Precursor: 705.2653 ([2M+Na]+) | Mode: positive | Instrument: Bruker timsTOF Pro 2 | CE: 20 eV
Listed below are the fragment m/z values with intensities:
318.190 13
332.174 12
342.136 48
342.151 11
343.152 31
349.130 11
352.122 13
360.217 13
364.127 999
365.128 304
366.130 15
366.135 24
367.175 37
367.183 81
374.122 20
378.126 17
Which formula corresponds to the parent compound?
C18H19N3O4
Calculated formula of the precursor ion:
C36H38N6NaO8+
Main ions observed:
364.127 C18H19N3NaO4+
